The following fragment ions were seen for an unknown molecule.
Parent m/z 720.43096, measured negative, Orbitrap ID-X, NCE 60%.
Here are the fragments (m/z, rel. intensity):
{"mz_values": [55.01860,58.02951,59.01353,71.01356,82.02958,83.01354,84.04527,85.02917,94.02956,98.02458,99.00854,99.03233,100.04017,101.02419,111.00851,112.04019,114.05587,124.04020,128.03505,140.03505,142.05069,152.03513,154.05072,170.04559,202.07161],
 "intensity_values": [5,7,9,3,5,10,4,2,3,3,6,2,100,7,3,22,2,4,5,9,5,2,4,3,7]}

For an [M+HCOO]- ion, the uncharged species has mass 720.43096 - 44.9982 = 675.4328 Da.
145 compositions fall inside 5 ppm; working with C38H61NO9 (-2.8 ppm; RDBE 9).
Working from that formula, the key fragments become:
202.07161 C8H12NO5-, loss of C31H50O6
140.03505 C6H6NO3-, loss of C33H56O8
112.04019 C5H6NO2-, loss of C34H56O9
101.02419 C4H5O3-, loss of C35H57NO8
100.04017 C4H6NO2-, loss of C35H56O9
99.00854 C4H3O3-, loss of C35H59NO8
83.01354 C4H3O2-, loss of C35H59NO9
59.01353 C2H3O2-, loss of C37H59NO9; acetate or sugar cross-ring ion
58.02951 C2H4NO-, loss of C37H58O10
So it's CC(=O)NC1C(OC2CCC3(C)C(CCC4(C)C3CC=C3C5CC(C)(C)CCC5(C(=O)O)C(O)CC34C)C2(C)C)OC(CO)C(O)C1O, which fits C38H61NO9.
Predicted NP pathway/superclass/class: Terpenoids / Triterpenoids / Oleanane triterpenoids
Dominant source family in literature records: Fabaceae
